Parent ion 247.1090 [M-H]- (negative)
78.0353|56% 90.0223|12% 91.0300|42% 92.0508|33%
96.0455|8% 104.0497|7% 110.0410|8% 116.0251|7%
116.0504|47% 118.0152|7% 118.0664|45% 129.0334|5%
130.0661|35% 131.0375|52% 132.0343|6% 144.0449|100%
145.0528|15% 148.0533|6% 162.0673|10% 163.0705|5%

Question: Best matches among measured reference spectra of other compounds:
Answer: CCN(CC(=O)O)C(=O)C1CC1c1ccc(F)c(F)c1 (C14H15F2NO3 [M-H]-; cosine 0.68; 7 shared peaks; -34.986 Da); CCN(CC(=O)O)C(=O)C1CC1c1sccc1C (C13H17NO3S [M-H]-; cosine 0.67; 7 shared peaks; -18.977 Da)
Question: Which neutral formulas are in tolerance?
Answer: C13H16N2O3 (+0.7 ppm), C8H17ClN6O (+4.2 ppm), C7H17N6O2P (+4.9 ppm), C8H16F4N2O2 (+6.0 ppm), C13H19ClF2 (+7.8 ppm); 10 CHNOPSFCl formulas within 10 ppm
Question: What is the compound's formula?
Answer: C13H16N2O3
Question: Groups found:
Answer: carboxylic acid, amide, pyridine
Question: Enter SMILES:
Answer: CC(C(=O)O)N(C)C(=O)C1CC1c1cccnc1
Question: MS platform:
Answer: Bruker timsTOF Pro 2
Question: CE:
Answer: 40 eV
Question: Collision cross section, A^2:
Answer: 159.1
